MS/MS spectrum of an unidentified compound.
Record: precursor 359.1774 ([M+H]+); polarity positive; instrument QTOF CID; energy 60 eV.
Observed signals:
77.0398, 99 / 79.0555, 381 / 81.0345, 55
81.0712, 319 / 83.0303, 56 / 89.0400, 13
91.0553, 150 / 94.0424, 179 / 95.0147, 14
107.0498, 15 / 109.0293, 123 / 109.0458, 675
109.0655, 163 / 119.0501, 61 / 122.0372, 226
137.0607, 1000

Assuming [M+H]+, what neutral mass results? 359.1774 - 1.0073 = 358.1701 Da.
Candidate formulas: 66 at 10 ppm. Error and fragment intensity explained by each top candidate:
C17H24F2N2O4 -0.8 ppm, 100%
C18H28FO4P -2.2 ppm, 100%
C20H23FN2O3 +2.4 ppm, 100%
Coverage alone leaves C20H23FN2O3 and C17H24F2N2O4 tied. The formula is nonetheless C20H23FN2O3 (+2.4 ppm, RDBE 10).
Assign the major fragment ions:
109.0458 C7H6F+, loss of C13H18N2O3; fluorobenzyl
81.0712 C6H9+, loss of C14H15FN2O3
Candidate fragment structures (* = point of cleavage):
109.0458 *Cc1ccccc1F
Assigned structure CC(C)c1occc1C(=O)N1CCN(C(=O)Cc2ccccc2F)CC1; molecular formula C20H23FN2O3.
